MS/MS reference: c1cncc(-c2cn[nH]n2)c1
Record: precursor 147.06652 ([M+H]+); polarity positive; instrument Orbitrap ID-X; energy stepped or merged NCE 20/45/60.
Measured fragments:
      质荷比      相对强度        归属
=============================
 52.03075         6
 65.03849        62
 79.04159        39    C5H5N+
 92.04946        47
110.06010        15
118.05265        31
119.06042        66
147.06659       100   C7H7N4+
